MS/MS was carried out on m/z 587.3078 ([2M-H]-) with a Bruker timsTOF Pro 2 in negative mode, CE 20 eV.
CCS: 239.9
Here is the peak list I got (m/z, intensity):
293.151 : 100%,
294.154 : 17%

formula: C15H22N2O4
fragments: 293.151 C15H21N2O4-
